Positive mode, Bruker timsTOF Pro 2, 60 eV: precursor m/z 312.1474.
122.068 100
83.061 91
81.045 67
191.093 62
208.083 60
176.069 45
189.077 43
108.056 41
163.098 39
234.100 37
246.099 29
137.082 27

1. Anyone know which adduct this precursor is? [M+H]+
2. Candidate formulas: C13H18FN5O3 (+2.4 ppm), C11H20F3N5S (+3.1 ppm), C16H25NOS2 (+7.6 ppm); 27 CHNOPSFCl formulas within 10 ppm
3. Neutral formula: C13H18FN5O3
4. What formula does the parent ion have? C13H19FN5O3+
5. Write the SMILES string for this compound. Cn1c(N2CCCC(F)(CO)C2)nc2c1c(=O)[nH]c(=O)n2C
